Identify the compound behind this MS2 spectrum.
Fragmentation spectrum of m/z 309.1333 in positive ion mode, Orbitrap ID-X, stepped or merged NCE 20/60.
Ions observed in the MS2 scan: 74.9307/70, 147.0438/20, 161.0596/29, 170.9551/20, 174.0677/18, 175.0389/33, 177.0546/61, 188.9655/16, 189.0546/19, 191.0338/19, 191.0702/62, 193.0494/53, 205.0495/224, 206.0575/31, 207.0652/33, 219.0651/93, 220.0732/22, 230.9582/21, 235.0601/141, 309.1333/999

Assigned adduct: [M+H]+. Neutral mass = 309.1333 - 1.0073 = 308.1260 Da.
Tolerance 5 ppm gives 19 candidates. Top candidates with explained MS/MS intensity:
C16H20O6 +0.1 ppm, 87%
C14H22F2O3S +0.8 ppm, 62%
C10H21N4O5P +3.5 ppm, 65%
Note: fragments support C16H20O6 best. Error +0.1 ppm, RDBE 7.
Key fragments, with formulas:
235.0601 C12H11O5+, loss of C4H10O
219.0651 C12H11O4+, loss of C4H10O2
205.0495 C11H9O4+, loss of C5H12O2
191.0702 C11H11O3+, loss of C5H10O3
177.0546 C10H9O3+, loss of C6H12O3
Substructures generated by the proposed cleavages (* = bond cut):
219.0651 *Cc1c(OC)cc2oc(=O)ccc2c1OC
205.0495 *c1c(OC)cc2oc(=O)ccc2c1OC
Name: Ent-toddalolactone; Formula: C16H20O6; SMILES: COc1cc2oc(=O)ccc2c(OC)c1CC(O)C(C)(C)O
NP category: Shikimates and Phenylpropanoids / Coumarins / Simple coumarins
